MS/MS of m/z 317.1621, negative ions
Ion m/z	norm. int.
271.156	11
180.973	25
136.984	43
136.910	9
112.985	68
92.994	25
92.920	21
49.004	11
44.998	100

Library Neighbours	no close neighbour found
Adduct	[M+HCOO]-
Candidate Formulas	C7H22ClFN8 (-0.4 ppm), C15H20N4O (+0.7 ppm), C15H28S2 (+2.4 ppm), C12H21FN4O2 (-3.5 ppm)
Formula	C15H20N4O
Precursor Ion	C16H21N4O3-
Fragments	271.156 C15H19N4O-
Smiles	Cn1cc(NC(=O)NC(C)(C)C)c(-c2ccccc2)n1
Instrument	Orbitrap ID-X, MSn scans merged into one pseudo-MS2
Collision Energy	merged NCE 15/20/40/60
